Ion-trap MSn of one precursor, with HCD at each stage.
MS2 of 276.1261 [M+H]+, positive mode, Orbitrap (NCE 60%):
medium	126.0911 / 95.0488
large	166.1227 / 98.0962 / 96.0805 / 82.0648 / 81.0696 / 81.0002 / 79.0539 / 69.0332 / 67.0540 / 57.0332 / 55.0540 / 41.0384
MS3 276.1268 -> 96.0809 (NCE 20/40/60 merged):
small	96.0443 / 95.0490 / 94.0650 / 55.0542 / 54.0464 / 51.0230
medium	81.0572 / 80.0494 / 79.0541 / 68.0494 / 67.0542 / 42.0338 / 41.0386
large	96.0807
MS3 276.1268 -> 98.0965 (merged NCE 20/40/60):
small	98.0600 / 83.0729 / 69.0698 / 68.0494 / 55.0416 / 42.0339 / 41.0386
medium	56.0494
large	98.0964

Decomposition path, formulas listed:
C12H22NO4S+ -(C6H12O4S)-> C6H10N+
C12H22NO4S+ -(C6H10O4S)-> C6H12N+
Question: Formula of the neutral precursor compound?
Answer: C12H21NO4S
Question: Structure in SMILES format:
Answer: CC1(C(=O)N2CCC(CS(C)(=O)=O)CC2)COC1
